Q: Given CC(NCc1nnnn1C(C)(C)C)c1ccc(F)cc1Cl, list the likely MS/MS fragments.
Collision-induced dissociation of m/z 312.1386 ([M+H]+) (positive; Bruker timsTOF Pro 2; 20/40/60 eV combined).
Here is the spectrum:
75.024 / 8, 100.063 / 33, 101.039 / 42, 102.046 / 21, 121.045 / 26, 122.053 / 10, 137.016 / 17, 157.022 / 100
Ion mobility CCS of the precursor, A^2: 243.9
